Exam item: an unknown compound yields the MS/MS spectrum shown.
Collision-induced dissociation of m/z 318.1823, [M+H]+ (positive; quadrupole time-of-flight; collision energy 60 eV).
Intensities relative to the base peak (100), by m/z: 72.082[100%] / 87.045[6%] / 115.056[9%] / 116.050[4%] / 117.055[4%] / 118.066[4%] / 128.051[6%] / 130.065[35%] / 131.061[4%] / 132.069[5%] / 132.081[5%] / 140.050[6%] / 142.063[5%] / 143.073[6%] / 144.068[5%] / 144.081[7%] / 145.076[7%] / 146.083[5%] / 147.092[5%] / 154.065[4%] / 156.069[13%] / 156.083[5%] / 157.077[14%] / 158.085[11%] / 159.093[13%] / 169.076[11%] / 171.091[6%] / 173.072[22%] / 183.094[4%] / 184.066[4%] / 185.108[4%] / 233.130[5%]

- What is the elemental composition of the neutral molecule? C17H23N3O3
- Propose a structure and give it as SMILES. c1cc2ccc(NC(=O)C3COCCO3)cc2n1CCN(C)C
